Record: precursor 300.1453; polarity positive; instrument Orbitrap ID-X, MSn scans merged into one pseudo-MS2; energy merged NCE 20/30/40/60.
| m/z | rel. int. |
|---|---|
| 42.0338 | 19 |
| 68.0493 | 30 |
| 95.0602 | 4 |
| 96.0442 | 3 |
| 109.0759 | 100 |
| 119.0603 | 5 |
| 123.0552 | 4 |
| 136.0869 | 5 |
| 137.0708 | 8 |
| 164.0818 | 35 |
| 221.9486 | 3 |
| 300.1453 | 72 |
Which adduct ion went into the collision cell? [M+H]+
Molecular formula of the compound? C15H17N5O2
Molecular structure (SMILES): Cc1nn(C)cc1CC(=O)Nc1cn(C)nc1-c1ccco1
